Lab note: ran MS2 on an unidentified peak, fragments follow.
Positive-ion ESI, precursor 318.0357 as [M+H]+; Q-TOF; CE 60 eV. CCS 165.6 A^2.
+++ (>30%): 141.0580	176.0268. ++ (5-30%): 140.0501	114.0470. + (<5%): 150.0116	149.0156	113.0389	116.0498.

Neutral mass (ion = [M+H]+): 318.0357 - 1.0073 = 317.0284 Da.
80 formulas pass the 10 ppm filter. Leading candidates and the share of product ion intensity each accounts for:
C14H6ClF2N5 +1.4 ppm, 100%
C16H12ClNO2S +2.2 ppm, 100%
C14H11N3O2S2 -2.7 ppm, 100%
C12H5F2N7S -3.5 ppm, 100%
C10H8FN3O8 -3.5 ppm, 100%
In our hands C16H12ClNO2S and C14H6ClF2N5 covered the product ions equally; we went with C16H12ClNO2S (+2.2 ppm, RDBE 11).
The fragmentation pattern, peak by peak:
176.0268 C10H7ClN+, loss of C6H6O2S
141.0580 C10H7N+, loss of C6H6ClO2S
140.0501 C10H6N+, loss of C6H7ClO2S
Matched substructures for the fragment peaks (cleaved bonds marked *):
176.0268 *Cc1ccc(Cl)c2cccnc12
141.0580 *Cc1ccc(*)c2cccnc12
140.0501 *Cc1ccc(*)c2cccnc12
The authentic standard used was 8-[(benzenesulfonyl)methyl]-5-chloroquinoline, C16H12ClNO2S, SMILES O=S(=O)(Cc1ccc(Cl)c2cccnc12)c1ccccc1.
